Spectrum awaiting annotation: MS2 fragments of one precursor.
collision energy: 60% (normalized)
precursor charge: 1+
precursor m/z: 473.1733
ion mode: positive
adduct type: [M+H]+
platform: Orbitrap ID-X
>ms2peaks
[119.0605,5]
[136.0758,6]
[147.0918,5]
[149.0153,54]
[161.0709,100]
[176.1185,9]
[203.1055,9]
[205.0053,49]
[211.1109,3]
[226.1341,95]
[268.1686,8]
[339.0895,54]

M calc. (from [M+H]+): 473.1733 - 1.0073 = 472.1660 Da
Taking C27H25ClN4O2 from the 155 candidates at 5 ppm (-1.2 ppm error, RDBE 17).
Fragment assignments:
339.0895 C19H16ClN2O2+, loss of C8H10N2
226.1341 C14H16N3+, loss of C13H10ClNO2
205.0053 C11H6ClO2+, loss of C16H20N4
176.1185 C10H14N3+, loss of C17H12ClNO2
149.0153 C9H6Cl+, loss of C18H20N4O2
147.0918 C9H11N2+, loss of C18H15ClN2O2
119.0605 C7H7N2+, loss of C20H19ClN2O2
Structural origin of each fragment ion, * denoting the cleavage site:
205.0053 *C(=O)c1ccc(-c2ccc(Cl)cc2)o1
176.1185 *N(*)c1ccc(N2CCNCC2)cc1
This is MK2-IN-1 (C27H25ClN4O2): O=C(c1ccc(-c2ccc(Cl)cc2)o1)N(Cc1ccccn1)c1ccc(N2CCNCC2)cc1
Class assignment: Benzene and substituted derivatives / Anilides
